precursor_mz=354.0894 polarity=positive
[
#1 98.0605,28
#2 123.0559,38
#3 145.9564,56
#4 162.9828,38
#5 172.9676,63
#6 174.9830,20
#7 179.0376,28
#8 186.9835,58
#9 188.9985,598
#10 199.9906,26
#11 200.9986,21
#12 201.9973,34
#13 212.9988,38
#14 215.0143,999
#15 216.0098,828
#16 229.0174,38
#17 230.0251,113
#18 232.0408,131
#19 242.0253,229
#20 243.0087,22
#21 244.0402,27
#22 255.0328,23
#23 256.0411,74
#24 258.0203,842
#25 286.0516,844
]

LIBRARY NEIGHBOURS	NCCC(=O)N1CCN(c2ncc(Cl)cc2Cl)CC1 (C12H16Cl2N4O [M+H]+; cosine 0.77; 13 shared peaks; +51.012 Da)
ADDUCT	[M+H]+
NEUTRAL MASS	353.0810
CANDIDATE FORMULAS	C10H14ClF2N7O3 (+1.8 ppm), C15H17Cl2N5O (+3.1 ppm), C19H13F2N3S (+6.5 ppm); 109 CHNOPSFCl formulas within 10 ppm
FORMULA	C15H17Cl2N5O
FRAGMENTS	286.0516 C12H14Cl2N3O+; 258.0203 C10H10Cl2N3O+; 216.0098 C8H8Cl2N3+; 215.0143 C9H9Cl2N2+; 188.9985 C7H7Cl2N2+
SMILES	O=C(CCn1ccnc1)N1CCN(c2ncc(Cl)cc2Cl)CC1
INSTRUMENT	Bruker timsTOF Pro 2
COLLISION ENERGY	40 eV
CCS	185.3
